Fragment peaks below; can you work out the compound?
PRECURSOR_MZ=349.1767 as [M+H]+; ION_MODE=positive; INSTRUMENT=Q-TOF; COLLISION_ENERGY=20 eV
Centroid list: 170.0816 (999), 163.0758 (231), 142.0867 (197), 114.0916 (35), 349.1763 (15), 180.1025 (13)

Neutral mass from [M+H]+: 349.1767 - 1.0073 = 348.1694 Da.
For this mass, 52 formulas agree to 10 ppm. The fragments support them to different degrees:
C11H24N8O3S +0.6 ppm, 100%
C9H26F2N8S2 +1.2 ppm, 100%
C18H24N2O5 +2.6 ppm, 100%
Result: C18H24N2O5 (+2.6 ppm, RDBE 8). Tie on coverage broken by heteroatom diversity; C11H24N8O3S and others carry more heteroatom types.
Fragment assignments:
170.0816 C8H12NO3+, loss of C10H13NO2
163.0758 C10H11O2+, loss of C8H14N2O3
142.0867 C7H12NO2+, loss of C11H13NO3
114.0916 C6H12NO+, loss of C12H13NO4
The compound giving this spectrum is N-[(3,4-dihydro-2H-1,5-benzodioxepin-6-yl)methyl]-2-(3-hydroxy-2-oxoazepan-1-yl)acetamide, C18H24N2O5, SMILES O=C(CN1CCCCC(O)C1=O)NCc1cccc2c1OCCCO2.
